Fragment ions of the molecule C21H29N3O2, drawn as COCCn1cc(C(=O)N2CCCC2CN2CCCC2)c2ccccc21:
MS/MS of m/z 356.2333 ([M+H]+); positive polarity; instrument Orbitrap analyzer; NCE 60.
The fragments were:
59.0488 34 C3H7O+
144.0441 25 C9H6NO+
170.0599 4 C11H8NO+
202.0863 100 C12H12NO2+
285.1603 16 C17H21N2O2+
